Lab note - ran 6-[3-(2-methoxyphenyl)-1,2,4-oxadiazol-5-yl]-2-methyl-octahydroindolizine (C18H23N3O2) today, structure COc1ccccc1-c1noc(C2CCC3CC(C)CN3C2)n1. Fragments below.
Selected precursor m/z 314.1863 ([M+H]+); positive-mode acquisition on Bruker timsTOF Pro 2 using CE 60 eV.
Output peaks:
MAJOR, over 30%	98.0968 110.0968 138.1285
MODERATE, 5 to 30%	77.0386 82.0653 84.0811 94.0655 95.0729 96.0811 108.0814 122.0971 136.1127
CCS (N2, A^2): 185.2
